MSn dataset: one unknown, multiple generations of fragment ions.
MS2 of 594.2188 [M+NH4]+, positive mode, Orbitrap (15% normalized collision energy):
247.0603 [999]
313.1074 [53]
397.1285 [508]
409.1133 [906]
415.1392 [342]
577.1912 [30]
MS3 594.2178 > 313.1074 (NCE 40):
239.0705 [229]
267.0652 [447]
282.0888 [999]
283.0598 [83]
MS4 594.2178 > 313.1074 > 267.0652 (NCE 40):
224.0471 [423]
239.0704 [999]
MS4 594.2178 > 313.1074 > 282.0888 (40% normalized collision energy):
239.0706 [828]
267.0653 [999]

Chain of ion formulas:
C28H36NO13+ -(C10H19NO8)-> C18H17O5+ -(C2H6O)-> C16H11O4+
C28H36NO13+ -(C10H19NO8)-> C18H17O5+ -(CH3O)-> C17H14O4+
{"formula": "C28H32O13", "class": "Lignans, neolignans and related compounds / Lignan glycosides", "name": "(-)-beta-Peltatin-5-o-beta-D-glucopyranoside", "smiles": "COc1cc(C2c3cc4c(c(OC5OC(CO)C(O)C(O)C5O)c3CC3COC(=O)C32)OCO4)cc(OC)c1OC", "main_family": "Berberidaceae"}
